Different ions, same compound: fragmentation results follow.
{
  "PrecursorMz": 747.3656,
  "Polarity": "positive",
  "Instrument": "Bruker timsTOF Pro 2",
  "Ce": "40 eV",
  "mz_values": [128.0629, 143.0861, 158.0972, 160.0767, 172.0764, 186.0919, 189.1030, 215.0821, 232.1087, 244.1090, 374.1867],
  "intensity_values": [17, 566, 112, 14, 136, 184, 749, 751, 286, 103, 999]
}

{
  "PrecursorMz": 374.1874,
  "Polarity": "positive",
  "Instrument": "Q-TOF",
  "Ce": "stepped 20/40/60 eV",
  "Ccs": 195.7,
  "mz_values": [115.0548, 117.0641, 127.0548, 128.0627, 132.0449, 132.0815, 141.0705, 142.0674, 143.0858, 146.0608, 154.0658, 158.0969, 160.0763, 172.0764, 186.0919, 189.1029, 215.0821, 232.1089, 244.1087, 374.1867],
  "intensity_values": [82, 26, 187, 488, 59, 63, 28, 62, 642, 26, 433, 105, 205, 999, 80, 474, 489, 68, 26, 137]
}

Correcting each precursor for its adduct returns 373.1792 from 747.3656 as [2M+H]+, 373.1801 from 374.1874 as [M+H]+.
What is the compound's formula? C23H23N3O2
Formula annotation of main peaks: from the [2M+H]+ precursor, 374.1867 C23H24N3O2+, 232.1087 C12H14N3O2+, 215.0821 C12H11N2O2+, 189.1030 C11H13N2O+, 143.0861 C11H11+
Output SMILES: O=C(NCC1C2Cc3ccccc3C12)N1CCC2(C1)C(=O)Nc1ccccc12
